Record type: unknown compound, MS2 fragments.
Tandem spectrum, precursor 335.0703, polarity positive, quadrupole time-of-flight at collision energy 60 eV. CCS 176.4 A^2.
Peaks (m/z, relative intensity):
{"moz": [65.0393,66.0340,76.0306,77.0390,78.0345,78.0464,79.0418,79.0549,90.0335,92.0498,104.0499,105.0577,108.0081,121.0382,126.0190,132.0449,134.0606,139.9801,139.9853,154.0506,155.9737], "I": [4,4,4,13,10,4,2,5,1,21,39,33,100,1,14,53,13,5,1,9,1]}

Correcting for [M+H-NH3]+, the parent compound comes out at 335.0703 + 16.0193 = 351.0896 Da.
formula_candidates=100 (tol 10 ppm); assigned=C15H17N3O5S; error=+1.9 ppm; rdbe=9
So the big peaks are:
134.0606 C8H8NO+, loss of C7H7NO4S
132.0449 C8H6NO+, loss of C7H9NO4S
108.0081 C5H2NO2+, loss of C10H13NO3S
105.0577 C7H7N+, loss of C8H8NO5S
104.0499 C7H6N+, loss of C8H9NO5S
92.0498 C6H6N+, loss of C9H9NO5S
77.0390 C6H5+, loss of C9H10N2O5S; phenyl
Q: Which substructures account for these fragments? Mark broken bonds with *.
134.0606 *C(=O)c1ccc(N(*)C)cc1
132.0449 *C(=O)c1ccc(N(*)C)cc1
108.0081 *c1cc(C(=O)O)n(*)c1
105.0577 *c1ccc(N(*)C)cc1
This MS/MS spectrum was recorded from CCn1cc(S(=O)(=O)N(C)c2ccc(C(N)=O)cc2)cc1C(=O)O, which has the formula C15H17N3O5S.
